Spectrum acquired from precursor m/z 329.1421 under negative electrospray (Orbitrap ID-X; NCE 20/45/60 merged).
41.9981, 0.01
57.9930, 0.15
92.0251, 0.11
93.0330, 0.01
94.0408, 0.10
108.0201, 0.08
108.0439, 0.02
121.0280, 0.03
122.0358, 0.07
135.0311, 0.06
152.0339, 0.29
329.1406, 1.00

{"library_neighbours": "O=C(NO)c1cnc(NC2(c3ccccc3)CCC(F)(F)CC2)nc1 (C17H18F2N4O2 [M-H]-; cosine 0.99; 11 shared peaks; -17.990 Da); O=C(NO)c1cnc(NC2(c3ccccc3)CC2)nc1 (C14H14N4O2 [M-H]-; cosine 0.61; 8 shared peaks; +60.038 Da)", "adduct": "[M-H]-", "candidate_formulas": "C17H19FN4O2 (+0.5 ppm), C18H23N2O2P (-1.0 ppm), C13H24F2O7 (+1.1 ppm), C14H20F2N4O3 (-2.9 ppm); 23 CHNOPSFCl formulas within 5 ppm", "formula": "C17H19FN4O2", "rdbe": "10", "smiles": "O=C(NO)c1cnc(NC2(c3cccc(F)c3)CCCCC2)nc1"}
